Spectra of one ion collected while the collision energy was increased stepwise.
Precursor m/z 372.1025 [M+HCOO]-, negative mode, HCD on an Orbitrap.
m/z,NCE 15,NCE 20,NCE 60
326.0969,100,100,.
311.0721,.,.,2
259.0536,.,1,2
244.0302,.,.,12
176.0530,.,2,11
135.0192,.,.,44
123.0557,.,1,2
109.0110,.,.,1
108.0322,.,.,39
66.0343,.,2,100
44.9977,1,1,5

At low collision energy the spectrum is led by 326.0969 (C17H16N3O2S-); at high energy, 66.0343 (C4H4N-) takes over.
1. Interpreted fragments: 326.0969 C17H16N3O2S-, 244.0302 C12H8N2O2S-, 176.0530 C10H10NS-, 135.0192 C6H3N2O2-, 108.0322 C5H4N2O-, 66.0343 C4H4N-
2. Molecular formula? C17H17N3O2S
3. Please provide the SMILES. COc1ccc(NC(=O)CC(c2ccsc2)n2cccc2)cn1
